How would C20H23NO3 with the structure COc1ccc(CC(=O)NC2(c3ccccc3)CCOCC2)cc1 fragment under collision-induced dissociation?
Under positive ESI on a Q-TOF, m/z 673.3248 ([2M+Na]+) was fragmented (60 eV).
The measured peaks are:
+++ (30-100%): 348.158 | ++ (5-30%): 163.077, 168.114
